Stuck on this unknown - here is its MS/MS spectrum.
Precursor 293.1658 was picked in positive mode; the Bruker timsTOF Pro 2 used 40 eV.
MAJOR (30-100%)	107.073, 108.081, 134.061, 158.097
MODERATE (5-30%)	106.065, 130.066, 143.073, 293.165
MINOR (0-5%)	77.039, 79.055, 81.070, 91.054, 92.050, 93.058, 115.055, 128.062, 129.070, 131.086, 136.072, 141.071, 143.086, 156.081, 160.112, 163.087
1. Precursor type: [M+H]+
2. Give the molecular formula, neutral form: C19H20N2O
3. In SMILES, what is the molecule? Cc1ccc(CC(=O)N2Cc3ccccc3C3(CC3)C2)cn1
